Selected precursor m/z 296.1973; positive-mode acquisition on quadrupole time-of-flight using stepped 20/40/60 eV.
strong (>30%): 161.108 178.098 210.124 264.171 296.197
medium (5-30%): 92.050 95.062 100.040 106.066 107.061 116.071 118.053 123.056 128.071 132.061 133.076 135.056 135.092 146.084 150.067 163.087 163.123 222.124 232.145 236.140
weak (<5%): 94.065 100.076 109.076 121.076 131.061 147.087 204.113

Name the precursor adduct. [M+H]+
In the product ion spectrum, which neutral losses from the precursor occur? CH4O (methanol) to 264.171
Neutral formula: C15H25N3O3
Top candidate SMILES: CCN(CC(OC)OC)C(=O)c1c(C2CCC2)cnn1C
